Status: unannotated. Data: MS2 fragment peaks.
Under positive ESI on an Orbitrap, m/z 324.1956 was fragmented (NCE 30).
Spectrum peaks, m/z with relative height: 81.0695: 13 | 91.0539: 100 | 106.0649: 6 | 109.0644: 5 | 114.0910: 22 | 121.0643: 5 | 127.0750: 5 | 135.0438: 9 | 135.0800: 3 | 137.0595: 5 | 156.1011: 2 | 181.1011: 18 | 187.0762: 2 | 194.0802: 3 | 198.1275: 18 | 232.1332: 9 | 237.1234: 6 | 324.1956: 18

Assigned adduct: [M+H]+. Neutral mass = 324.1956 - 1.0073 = 323.1883 Da.
Neutral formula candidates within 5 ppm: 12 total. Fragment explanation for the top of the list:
C21H25NO2 -0.6 ppm, 96%
C16H26ClN5 +2.0 ppm, 51%
C14H25N7S -2.8 ppm, 68%
C14H22FN7O +4.1 ppm, 74%
C18H26FNO3 -4.2 ppm, 82%
Top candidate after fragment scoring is C21H25NO2 at -0.6 ppm with RDBE 10.
Fragment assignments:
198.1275 C14H16N+, loss of C7H10O2
181.1011 C14H13+, loss of C7H13NO2
114.0910 C6H12NO+, loss of C15H14O
91.0539 C7H7+, loss of C14H19NO2; benzyl/tropylium
81.0695 C6H9+, loss of C15H17NO2
Correct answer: O=C(O)C1CCC(N(Cc2ccccc2)Cc2ccccc2)CC1 with formula C21H25NO2
